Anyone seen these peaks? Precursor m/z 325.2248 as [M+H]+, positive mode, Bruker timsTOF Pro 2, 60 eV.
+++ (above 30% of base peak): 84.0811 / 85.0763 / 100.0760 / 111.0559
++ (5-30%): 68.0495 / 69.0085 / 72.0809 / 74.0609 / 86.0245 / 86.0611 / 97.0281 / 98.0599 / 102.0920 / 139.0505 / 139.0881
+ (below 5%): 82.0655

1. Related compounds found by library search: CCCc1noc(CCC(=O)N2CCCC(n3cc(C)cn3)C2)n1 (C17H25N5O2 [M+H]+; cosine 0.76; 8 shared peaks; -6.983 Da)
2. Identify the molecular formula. C16H28N4O3
3. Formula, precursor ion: C16H29N4O3+
4. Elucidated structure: CCCc1noc(CCCC(=O)N2CCOC(CN(C)C)C2)n1
